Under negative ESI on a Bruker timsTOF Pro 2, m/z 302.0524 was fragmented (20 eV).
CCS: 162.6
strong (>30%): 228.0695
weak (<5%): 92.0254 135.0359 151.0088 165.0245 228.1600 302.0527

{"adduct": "[M-H]-", "formula": "C13H10FN5OS", "smiles": "c1nc(SCC(=O)Nc2ccc(F)cc2)nc(N)c1C#N"}
